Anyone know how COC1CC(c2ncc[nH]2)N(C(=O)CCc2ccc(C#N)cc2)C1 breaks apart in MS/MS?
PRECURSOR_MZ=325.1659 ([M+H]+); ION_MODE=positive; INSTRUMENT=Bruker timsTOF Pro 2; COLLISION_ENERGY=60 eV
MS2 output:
# strong (> 30 %)
69.0447, 103.0544, 119.0607, 130.0654
# medium (5–30 %)
68.0496, 74.0598, 77.0383, 78.0338, 95.0603, 100.0760, 107.0603, 116.0500
Ion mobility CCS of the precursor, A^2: 174.0
